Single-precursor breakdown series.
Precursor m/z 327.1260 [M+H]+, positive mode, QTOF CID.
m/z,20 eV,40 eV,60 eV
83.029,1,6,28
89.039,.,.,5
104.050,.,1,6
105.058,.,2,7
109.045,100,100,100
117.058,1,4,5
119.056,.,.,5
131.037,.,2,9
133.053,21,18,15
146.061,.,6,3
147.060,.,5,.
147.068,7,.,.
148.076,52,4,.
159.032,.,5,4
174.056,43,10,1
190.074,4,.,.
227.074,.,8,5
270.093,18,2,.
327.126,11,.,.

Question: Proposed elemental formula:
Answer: C17H15FN4O2
Question: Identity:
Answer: N-[(2-fluorophenyl)methyl]-1-(4-methoxyphenyl)-1H-1,2,3-triazole-4-carboxamide
Question: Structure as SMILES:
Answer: COc1ccc(-n2cc(C(=O)NCc3ccccc3F)nn2)cc1
